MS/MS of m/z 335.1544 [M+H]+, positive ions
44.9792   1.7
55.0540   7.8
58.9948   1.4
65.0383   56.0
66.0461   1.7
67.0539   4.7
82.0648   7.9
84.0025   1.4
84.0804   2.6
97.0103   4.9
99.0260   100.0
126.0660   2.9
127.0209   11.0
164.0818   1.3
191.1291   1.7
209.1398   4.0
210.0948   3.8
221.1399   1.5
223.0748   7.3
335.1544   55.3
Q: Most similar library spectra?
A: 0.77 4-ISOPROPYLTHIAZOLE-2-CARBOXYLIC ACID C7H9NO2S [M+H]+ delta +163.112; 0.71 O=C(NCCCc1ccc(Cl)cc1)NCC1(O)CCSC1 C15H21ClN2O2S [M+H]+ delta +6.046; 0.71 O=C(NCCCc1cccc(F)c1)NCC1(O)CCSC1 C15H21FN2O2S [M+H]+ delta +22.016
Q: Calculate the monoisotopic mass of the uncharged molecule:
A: 334.1463
Q: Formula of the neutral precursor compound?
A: C16H22N4O2S
Q: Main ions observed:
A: 127.0209 C6H7OS+, 99.0260 C5H7S+, 82.0648 C5H8N+, 65.0383 C5H5+, 55.0540 C4H7+
Q: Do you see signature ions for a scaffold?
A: 84.0804 = tetrahydropyridinium (piperidine type)
Q: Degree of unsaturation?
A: 8
Q: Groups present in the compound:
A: amide, thioether, piperidine
Q: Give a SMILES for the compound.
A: O=C(N1CCC(n2nc(C3CC3)[nH]c2=O)CC1)C12CSC(C1)C2
Q: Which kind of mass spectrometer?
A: Orbitrap ID-X
Q: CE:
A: NCE 20/45/60 merged
